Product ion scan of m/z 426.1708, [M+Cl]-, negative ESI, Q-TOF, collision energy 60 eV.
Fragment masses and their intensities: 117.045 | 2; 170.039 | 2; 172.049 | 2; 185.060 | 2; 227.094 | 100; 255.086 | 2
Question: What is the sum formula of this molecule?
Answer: C22H25N5O2
Question: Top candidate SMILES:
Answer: CN(C)C(C(=O)N1CCN(C(=O)c2ccc3[nH]cnc3c2)CC1)c1ccccc1
Question: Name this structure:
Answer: 1-[4-(1H-1,3-benzodiazole-5-carbonyl)piperazin-1-yl]-2-(dimethylamino)-2-phenylethan-1-one
